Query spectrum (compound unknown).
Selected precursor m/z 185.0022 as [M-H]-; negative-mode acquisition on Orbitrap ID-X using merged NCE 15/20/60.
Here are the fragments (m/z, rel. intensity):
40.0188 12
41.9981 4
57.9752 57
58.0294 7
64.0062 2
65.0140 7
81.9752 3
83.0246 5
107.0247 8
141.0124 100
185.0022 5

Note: [M-H]- assumed; M = 185.0022 + 1.0073 = 186.0095 Da.
Of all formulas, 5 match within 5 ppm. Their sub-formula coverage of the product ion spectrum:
C5H8ClFO4 -0.2 ppm, 49%
C4H8FO5P +0.7 ppm, 49%
C4H8F2N2S2 -1.2 ppm, 34%
C6H6N2O3S -2.3 ppm, 100%
m/z 40.0188: C2H2N- (C6H6N2O3S); unassigned (C5H8ClFO4).
Taking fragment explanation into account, C6H6N2O3S ranks highest (-2.3 ppm; RDBE 5).
With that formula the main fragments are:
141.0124 C5H5N2OS-, loss of carbon dioxide (CO2)
81.9752 C3NS-, loss of C3H5NO3
58.0294 C2H4NO-, loss of C4HNO2S
41.9981 CNO-, loss of C5H5NO2S; cyanate
40.0188 C2H2N-, loss of C4H3NO3S
Which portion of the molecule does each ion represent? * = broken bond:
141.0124 *c1csc(NC(C)=O)n1
81.9752 *c1csc(*)n1
58.0294 *NC(C)=O
Structure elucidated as CC(=O)Nc1nc(C(=O)O)cs1; its formula is C6H6N2O3S.
